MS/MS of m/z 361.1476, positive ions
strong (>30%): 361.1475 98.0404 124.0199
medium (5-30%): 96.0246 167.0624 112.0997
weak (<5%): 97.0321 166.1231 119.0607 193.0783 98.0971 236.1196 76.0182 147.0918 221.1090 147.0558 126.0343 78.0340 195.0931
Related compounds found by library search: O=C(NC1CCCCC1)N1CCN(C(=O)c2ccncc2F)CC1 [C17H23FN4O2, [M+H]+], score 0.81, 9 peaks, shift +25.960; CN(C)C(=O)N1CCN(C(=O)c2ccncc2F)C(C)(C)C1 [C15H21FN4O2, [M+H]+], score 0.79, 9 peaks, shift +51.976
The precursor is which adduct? [M+H]+
Chemical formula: C18H18F2N4O2
Structure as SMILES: CC1C(C)N(C(=O)c2ccncc2F)CCN1C(=O)c1ccncc1F
Exam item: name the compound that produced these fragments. 1,4-bis(3-fluoropyridine-4-carbonyl)-2,3-dimethylpiperazine
Instrument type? Bruker timsTOF Pro 2
Energy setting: stepped 20/40/60 eV
CCS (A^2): 184.0
